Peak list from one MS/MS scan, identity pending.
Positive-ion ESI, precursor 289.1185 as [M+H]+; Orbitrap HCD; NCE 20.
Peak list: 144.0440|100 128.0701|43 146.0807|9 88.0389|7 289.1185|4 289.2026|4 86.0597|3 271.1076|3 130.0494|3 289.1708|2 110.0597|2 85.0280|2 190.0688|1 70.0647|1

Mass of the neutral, [M+H]+ basis: 289.1185 - 1.0073 = 288.1112 Da
The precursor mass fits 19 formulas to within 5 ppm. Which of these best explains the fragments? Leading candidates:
C7H18ClFN6O3 -0.2 ppm, 71%
C15H16N2O4 +0.8 ppm, 98%
C10H19F3N2O2S -2.5 ppm, 36%
C12H17FN2O5 -3.2 ppm, 42%
C9H17N6O3P +4.3 ppm, 40%
Top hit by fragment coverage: C15H16N2O4 [+0.8 ppm, RDBE 9]
Identify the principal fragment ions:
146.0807 C6H12NO3+, loss of C9H5NO
144.0440 C9H6NO+, loss of C6H11NO3
128.0701 C6H10NO2+, loss of C9H7NO2
88.0389 C3H6NO2+, loss of C12H11NO2
86.0597 C4H8NO+, loss of C11H9NO3
So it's O=C(O)CC1CN(C(=O)c2cc3ccccc3[nH]2)CCO1, which fits C15H16N2O4.
